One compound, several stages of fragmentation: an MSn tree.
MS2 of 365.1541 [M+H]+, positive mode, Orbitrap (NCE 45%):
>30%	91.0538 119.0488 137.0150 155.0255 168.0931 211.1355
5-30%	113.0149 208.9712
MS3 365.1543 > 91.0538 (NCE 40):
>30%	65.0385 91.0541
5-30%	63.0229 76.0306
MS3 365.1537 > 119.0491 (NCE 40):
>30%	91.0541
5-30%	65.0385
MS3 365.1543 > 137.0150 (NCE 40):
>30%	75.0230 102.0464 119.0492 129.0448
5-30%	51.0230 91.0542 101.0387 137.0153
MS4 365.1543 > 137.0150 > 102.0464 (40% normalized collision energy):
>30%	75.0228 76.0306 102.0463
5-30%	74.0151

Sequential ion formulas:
C18H23ClFN4O+ -(C11H16ClFN4O)-> C7H7+
C18H23ClFN4O+ -(C10H16ClFN4)-> C8H7O+
C18H23ClFN4O+ -(C10H17FN4O)-> C8H6Cl+ -(Cl)-> C8H6+
- Formula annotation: C18H22ClFN4O
- Assigned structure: CCc1ncnc(N2CCN(C(CO)c3ccc(Cl)cc3)CC2)c1F
